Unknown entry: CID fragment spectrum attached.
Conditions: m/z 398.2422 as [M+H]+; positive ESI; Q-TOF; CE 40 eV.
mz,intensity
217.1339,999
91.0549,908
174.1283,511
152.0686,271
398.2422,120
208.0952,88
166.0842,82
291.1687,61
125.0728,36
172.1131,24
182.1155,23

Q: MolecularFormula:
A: C21H30F3N3O
Q: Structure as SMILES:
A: CC1(C)CN(C(=O)NC2CCN(Cc3ccccc3)CC2)CCC1C(F)(F)F
